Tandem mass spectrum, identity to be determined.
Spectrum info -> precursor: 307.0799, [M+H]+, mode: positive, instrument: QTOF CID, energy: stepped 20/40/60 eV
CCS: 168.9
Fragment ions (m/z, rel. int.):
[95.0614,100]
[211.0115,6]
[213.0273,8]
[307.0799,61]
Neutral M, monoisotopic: 306.0721. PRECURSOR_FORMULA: C12H15N6S2+. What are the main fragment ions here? 213.0273 C7H9N4S2+, 211.0115 C7H7N4S2+, 95.0614 C5H7N2+. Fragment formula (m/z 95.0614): C5H7N2+. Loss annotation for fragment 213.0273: C5H6N2. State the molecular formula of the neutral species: C12H14N6S2. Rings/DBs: 9. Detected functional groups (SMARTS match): aniline nitrogen, thioether, pyrazole, thiazole, pyrimidine. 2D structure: S(C)c1nc2ncnc(N(C)Cc3cnn(C)c3)c2s1.
